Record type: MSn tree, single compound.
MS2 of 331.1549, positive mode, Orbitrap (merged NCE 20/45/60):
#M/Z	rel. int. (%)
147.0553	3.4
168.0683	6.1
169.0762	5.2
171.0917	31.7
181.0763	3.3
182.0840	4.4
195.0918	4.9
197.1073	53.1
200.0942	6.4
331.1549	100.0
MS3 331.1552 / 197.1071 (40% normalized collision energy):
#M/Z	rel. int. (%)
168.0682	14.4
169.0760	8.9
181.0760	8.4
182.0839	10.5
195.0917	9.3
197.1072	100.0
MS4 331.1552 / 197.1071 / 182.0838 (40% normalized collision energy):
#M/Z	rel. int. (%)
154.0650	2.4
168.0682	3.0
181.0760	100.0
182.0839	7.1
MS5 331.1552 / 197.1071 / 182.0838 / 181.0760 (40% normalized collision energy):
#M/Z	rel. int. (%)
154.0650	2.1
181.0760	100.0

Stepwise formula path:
C20H19N4O+, minus C7H6N2O gives C13H13N2+, minus CH3 gives C12H10N2+, minus H gives C12H9N2+
{"adduct": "[M+H]+", "formula": "C20H18N4O", "smiles": "c1cnc2nc(C3CCN(c4nccc5occc45)CC3)ccc2c1", "name": "2-(1-{furo[3,2-c]pyridin-4-yl}piperidin-4-yl)-1,8-naphthyridine"}
